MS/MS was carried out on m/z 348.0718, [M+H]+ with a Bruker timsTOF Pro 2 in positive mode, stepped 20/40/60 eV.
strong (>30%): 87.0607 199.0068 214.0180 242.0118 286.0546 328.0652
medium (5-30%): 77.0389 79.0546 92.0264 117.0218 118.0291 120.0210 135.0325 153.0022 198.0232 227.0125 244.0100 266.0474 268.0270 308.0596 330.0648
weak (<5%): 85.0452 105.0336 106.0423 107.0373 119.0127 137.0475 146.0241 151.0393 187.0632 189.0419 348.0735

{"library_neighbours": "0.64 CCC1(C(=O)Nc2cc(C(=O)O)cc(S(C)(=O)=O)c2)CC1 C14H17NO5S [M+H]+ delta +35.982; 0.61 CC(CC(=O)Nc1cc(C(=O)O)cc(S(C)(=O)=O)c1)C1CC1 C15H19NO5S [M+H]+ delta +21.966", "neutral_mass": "347.0639", "candidate_formulas": "C14H15F2NO5S (+1.8 ppm), C17H9N5O4 (-2.7 ppm), C13H13N7OS2 (+6.4 ppm), C11H19F2NO5S2 (-7.9 ppm); 96 CHNOPSFCl formulas within 10 ppm", "formula": "C14H15F2NO5S", "neutral_losses": "FH (hydrogen fluoride) to 328.0652", "name": "3-[2-(3,3-difluorocyclobutyl)acetamido]-5-methanesulfonylbenzoic acid", "smiles": "CS(=O)(=O)c1cc(NC(=O)CC2CC(F)(F)C2)cc(C(=O)O)c1"}
